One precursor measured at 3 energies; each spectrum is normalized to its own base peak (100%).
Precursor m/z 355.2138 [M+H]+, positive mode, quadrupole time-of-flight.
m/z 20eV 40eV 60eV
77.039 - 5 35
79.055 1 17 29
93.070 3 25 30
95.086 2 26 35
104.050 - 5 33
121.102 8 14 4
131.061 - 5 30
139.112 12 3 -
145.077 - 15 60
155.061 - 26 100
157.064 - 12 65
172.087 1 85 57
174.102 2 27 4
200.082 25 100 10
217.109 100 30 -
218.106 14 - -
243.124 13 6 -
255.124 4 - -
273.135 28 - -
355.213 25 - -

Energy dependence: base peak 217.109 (C11H13N4O+) at low CE -> 155.061 (C10H7N2+) at high CE.
- Anyone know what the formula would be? C20H26N4O2
- Propose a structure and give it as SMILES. c1(Nc2cccc(C(=O)NC3CCOC4(CCCC4)C3)c2)cnn(C)c1
